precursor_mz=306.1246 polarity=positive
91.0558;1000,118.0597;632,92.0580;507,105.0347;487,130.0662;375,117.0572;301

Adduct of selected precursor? [M+H-NH3]+. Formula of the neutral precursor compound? C18H18N4O2. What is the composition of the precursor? C18H16N3O2+. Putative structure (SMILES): Cc1cccc(NCc2nnc(Cc3ccccc3)o2)c1C(N)=O. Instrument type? Bruker timsTOF Pro 2. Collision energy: 60 eV. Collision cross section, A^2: 178.7.
